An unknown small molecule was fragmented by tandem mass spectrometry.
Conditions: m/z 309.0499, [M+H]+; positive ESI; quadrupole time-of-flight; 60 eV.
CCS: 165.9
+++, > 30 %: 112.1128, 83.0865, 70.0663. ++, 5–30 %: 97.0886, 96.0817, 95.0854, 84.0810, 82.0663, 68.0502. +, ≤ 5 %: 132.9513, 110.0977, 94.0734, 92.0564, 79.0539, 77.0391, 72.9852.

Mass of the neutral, [M+H]+ basis: 309.0499 - 1.0073 = 308.0426 Da
Note: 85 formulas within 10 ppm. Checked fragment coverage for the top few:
C11H17ClN2O2S2 +2.0 ppm, 99%
C10H17N2O3PS2 +2.6 ppm, 99%
C9H13FN4O3S2 +4.3 ppm, 99%
On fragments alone C11H17ClN2O2S2 and C10H17N2O3PS2 are a draw. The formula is C11H17ClN2O2S2 (+2.0 ppm, RDBE 4).
MS2 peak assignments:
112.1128 C7H14N+, loss of C4H4ClNO2S2
96.0817 C6H10N+, loss of C5H8ClNO2S2
84.0810 C5H10N+, loss of C6H8ClNO2S2; tetrahydropyridinium (piperidine type)
83.0865 C6H11+, loss of C5H7ClN2O2S2
82.0663 C5H8N+, loss of C6H10ClNO2S2
70.0663 C4H8N+, loss of C7H10ClNO2S2
68.0502 C4H6N+, loss of C7H12ClNO2S2
The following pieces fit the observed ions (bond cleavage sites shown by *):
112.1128 *C1CCNCC1(C)C
84.0810 *CNCC(*)(C)C
82.0663 *CNCC(*)(C)C
70.0663 *NCC(*)(C)C
Identified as CC1(C)CNCCC1NS(=O)(=O)c1sccc1Cl (molecular formula C11H17ClN2O2S2).
